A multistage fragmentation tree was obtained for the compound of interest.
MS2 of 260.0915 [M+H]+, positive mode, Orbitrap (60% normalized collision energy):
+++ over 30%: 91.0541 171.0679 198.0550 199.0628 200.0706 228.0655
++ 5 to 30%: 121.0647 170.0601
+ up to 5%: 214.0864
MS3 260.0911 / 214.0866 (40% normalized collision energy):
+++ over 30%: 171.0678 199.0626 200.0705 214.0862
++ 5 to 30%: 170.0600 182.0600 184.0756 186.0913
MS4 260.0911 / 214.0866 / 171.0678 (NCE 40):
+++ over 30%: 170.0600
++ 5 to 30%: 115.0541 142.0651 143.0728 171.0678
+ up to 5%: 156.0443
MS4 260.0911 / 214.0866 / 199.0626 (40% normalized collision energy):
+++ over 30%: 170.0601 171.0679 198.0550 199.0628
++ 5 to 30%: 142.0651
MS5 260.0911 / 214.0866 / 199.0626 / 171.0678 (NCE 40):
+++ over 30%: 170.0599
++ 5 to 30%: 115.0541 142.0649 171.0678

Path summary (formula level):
C14H14NO4+, minus CH2O2 gives C13H12NO2+, minus C2H3O gives C11H9NO+
C14H14NO4+, minus CH2O2 gives C13H12NO2+, minus CH3 gives C12H9NO2+, minus CO gives C11H9NO+
1. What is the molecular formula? C14H13NO4
2. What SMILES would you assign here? COc1ccc(C)cc1-n1cc(C(=O)O)ccc1=O
